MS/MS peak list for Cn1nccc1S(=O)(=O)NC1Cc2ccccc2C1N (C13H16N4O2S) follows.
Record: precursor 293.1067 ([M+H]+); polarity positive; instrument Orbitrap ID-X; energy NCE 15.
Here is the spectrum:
major (>30%): 130.0653 [C9H8N+], 212.1187, 276.0808 [C13H14N3O2S+]
minor (<5%): 83.0604 [C4H7N2+], 131.0731 [C9H9N+], 145.0070 [C4H5N2O2S+], 146.0602
